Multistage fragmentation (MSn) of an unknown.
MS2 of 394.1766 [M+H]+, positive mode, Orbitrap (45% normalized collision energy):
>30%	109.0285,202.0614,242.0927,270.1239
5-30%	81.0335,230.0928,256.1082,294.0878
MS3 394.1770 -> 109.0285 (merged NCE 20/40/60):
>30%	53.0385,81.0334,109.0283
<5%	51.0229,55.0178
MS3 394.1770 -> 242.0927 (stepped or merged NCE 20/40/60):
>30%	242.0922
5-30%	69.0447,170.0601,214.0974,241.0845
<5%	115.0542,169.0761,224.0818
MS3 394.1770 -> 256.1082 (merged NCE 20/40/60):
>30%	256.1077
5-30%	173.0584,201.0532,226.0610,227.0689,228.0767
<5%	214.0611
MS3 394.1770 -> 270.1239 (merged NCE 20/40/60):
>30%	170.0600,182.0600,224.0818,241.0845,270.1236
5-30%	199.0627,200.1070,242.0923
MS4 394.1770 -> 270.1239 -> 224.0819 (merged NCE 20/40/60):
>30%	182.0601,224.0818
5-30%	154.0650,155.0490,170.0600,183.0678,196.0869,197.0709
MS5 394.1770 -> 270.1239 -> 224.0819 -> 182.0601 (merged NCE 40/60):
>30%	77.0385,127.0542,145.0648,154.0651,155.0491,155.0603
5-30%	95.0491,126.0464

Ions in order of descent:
C22H24N3O4+ -(C16H19N3O2)-> C6H5O2+
C22H24N3O4+ -(C9H12O2)-> C13H12N3O2+
C22H24N3O4+ -(C8H10O2)-> C14H14N3O2+
Formula: C22H23N3O4
Class: Diazines / Pyrimidines and pyrimidine derivatives
Smiles: C=C(C)COc1ccc(-c2nc(N)ncc2Oc2ccccc2OCC)c(O)c1
